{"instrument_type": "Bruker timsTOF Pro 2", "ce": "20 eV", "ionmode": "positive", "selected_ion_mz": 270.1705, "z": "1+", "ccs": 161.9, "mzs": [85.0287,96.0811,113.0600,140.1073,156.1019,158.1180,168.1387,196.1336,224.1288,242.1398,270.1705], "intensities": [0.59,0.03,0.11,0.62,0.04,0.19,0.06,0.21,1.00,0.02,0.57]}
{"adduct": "[M+H]+", "formula": "C14H23NO4", "smiles": "CCOC1CC1C(=O)N1CCCC(CCC(=O)O)C1"}
